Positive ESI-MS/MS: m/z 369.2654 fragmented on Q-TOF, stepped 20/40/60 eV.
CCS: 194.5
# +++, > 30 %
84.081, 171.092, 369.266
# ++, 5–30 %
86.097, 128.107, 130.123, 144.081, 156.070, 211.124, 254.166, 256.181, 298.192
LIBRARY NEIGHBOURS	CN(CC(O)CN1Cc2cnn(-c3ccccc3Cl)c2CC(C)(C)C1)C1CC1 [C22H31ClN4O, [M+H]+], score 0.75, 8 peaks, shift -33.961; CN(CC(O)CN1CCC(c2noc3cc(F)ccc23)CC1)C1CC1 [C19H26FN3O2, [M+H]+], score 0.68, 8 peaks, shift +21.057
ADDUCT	[M+H]+
FORMULA	C22H32N4O
SMILES	c1nn(-c2ccccc2)c2c1CN(CC(O)CN(C)C1CC1)CC(C)(C)C2
